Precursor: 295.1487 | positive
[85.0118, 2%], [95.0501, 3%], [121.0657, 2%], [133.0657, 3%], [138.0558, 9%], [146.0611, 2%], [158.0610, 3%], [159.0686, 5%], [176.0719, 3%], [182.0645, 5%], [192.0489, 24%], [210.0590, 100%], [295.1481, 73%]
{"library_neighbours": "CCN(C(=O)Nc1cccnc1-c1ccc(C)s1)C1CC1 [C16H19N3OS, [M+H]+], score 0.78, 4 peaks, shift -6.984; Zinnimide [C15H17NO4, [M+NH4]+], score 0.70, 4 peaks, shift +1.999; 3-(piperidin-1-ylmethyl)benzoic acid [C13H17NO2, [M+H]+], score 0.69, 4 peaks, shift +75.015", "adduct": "[M+H]+", "candidate_formulas": "C23H18 (+1.9 ppm), C12H21ClF2N4 (-2.9 ppm), C15H22N2O2S (+4.2 ppm), C11H22N2O7 (-4.3 ppm), C17H23ClO2 (+9.4 ppm); 26 CHNOPSFCl formulas within 10 ppm", "formula": "C15H22N2O2S", "fragments": "210.0590 C10H12NO2S+, 192.0489 C10H10NOS+, 182.0645 C9H12NOS+, 159.0686 C10H9NO+, 138.0558 C7H8NO2+", "name": "5-[(piperidin-1-yl)methyl]-N-[(thietan-3-yl)methyl]furan-2-carboxamide", "smiles": "O=C(NCC1CSC1)c1ccc(CN2CCCCC2)o1", "instrument": "Bruker timsTOF Pro 2", "collision_energy": "20 eV", "ccs": "169.3"}
